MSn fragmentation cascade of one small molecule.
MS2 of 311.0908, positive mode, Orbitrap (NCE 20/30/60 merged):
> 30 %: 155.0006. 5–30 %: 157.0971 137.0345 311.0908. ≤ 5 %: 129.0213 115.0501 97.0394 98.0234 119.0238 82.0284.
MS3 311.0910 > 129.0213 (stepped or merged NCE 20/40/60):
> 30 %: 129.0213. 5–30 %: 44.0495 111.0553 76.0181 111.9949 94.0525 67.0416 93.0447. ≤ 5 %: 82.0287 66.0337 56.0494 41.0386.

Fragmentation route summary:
C13H16ClN4O3+ -(C8H10N2O3)-> C5H6ClN2+
adduct	[M+H]+
formula	C13H15ClN4O3
smiles	C1(=O)CC(NC(=O)Nc2cncc(Cl)c2)C(=O)N1C(C)C
